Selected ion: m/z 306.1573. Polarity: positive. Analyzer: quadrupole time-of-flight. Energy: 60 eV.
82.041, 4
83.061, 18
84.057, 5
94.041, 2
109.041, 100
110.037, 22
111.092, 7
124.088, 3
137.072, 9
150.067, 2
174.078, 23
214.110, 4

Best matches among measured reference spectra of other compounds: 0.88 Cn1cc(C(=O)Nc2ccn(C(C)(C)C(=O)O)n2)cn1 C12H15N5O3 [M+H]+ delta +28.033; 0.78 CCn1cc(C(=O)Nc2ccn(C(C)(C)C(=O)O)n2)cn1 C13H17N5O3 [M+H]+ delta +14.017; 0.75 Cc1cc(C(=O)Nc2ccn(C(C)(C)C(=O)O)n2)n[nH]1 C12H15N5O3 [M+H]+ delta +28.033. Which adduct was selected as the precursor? [M+H]+. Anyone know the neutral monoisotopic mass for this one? 305.1488. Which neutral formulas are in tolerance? C8H21F2N5O5 (-3.4 ppm), C14H19N5O3 (+4.0 ppm), C9H17F2N9O (-7.8 ppm); 20 CHNOPSFCl formulas within 10 ppm. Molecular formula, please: C14H19N5O3. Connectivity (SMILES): CCn1nc(C)cc1C(=O)Nc1ccn(C(C)(C)C(=O)O)n1.
